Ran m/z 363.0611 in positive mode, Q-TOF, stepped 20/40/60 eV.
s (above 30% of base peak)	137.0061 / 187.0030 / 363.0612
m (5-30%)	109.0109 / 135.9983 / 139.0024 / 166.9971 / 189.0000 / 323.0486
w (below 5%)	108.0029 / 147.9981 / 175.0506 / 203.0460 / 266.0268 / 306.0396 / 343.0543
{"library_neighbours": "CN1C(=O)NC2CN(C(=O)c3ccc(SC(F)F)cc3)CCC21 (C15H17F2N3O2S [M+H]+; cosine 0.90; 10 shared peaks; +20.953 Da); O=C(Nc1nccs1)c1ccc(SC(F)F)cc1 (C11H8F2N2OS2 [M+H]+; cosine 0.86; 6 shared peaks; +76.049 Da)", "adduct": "[M+H]+", "neutral_mass": "362.0537", "formula": "C17H12F2N2O3S", "fragments": "187.0030 C8H5F2OS+; 137.0061 C7H5OS+; 109.0109 C6H5S+", "smiles": "CN1C(=O)c2ccc(NC(=O)c3ccc(SC(F)F)cc3)cc2C1=O", "name": "4-[(difluoromethyl)sulfanyl]-N-(2-methyl-1,3-dioxo-2,3-dihydro-1H-isoindol-5-yl)benzamide"}
